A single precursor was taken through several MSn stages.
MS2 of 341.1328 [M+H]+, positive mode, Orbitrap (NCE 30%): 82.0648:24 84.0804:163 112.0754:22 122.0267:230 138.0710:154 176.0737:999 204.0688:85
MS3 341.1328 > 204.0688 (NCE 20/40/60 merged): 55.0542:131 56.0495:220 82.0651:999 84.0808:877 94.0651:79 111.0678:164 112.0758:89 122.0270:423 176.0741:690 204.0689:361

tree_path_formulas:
C16H22FN2O3S+ -(C8H8FN)-> C8H14NO3S+
{"formula": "C16H21FN2O3S", "smiles": "CCS(=O)(=O)N1CCC(C(=O)N2CCc3cc(F)ccc32)CC1"}
